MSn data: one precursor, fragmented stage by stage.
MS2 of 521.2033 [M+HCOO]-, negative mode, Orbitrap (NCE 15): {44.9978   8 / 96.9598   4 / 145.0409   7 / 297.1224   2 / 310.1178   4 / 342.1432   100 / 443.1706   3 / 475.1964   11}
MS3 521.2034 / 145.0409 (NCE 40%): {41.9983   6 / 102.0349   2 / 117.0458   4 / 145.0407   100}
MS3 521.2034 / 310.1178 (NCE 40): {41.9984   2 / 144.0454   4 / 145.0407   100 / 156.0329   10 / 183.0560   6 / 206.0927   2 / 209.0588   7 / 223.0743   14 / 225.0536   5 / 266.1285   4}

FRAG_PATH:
C27H29N4O7-, minus C19H24N2O6 gives C8H5N2O-
{"formula": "C26H28N4O5", "class": "Organic acids and derivatives > Carboxylic acids and derivatives > Amino acids, peptides, and analogues", "smiles": "COC(=O)C(CC1(O)c2ccccc2N2C(=O)C(CC(C)C)NC21)n1cnc2ccccc2c1=O"}
